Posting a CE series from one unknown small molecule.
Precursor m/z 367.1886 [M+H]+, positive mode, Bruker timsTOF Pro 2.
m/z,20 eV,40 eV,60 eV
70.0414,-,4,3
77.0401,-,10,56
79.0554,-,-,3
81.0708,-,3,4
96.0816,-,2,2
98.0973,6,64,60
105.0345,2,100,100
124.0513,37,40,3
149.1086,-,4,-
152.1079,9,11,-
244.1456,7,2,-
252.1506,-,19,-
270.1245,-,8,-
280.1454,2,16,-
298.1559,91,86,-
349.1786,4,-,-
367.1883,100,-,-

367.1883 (C19H23N6O2+) dominates at low energy and 105.0345 (C7H5O+) at high energy.
Annotated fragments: 298.1559 C17H20N3O2+, 280.1454 C17H18N3O+, 252.1506 C16H18N3+, 152.1079 C9H14NO+, 124.0513 C5H6N3O+, 105.0345 C7H5O+, 98.0973 C6H12N+, 77.0401 C6H5+
What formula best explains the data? C19H22N6O2
Translate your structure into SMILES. C1CCCCC(c2noc(-c3ccccc3)n2)N1C(=O)CCn1cncn1
